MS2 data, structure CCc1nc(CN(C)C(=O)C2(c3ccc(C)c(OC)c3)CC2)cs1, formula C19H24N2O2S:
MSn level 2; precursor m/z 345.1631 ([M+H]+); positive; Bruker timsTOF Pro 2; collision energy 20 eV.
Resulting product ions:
126.0377 38 C6H8NS+
161.0967 100 C11H13O+
189.0917 8 C12H13O2+
286.1261 21
288.1285 2 C16H20N2OS+
314.1213 49 C18H20NO2S+
316.1216 4 C17H20N2O2S+
327.1529 4 C19H23N2OS+
345.1636 91 C19H25N2O2S+
Collision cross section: 185.3
